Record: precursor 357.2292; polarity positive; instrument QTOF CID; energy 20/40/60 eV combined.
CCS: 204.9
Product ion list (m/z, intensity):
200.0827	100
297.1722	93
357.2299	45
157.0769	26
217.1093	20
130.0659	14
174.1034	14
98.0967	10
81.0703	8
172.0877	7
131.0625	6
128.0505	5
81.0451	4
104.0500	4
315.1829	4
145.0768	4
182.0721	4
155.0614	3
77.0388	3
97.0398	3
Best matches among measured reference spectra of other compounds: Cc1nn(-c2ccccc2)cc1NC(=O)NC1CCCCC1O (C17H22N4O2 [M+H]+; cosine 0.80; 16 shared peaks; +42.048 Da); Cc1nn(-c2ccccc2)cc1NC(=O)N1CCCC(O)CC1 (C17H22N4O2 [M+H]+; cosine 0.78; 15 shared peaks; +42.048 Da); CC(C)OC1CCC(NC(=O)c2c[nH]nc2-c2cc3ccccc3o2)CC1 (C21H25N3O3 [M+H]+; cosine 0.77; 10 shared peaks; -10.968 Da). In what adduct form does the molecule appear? [M+H]+. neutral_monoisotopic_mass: 356.2212. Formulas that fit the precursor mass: C11H30FN8O2P (+1.6 ppm), C20H28N4O2 (+2.0 ppm), C13H33FN6S2 (+7.6 ppm), C14H33ClN4O4 (+8.1 ppm); 35 CHNOPSFCl formulas within 10 ppm. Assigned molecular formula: C20H28N4O2. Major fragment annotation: 297.1722 C17H21N4O+; 200.0827 C11H10N3O+; 157.0769 C10H9N2+. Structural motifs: urea, benzene ring, pyrazole. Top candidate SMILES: C1(OC(C)C)CCC(NC(=O)Nc2cn(-c3ccccc3)nc2C)CC1.
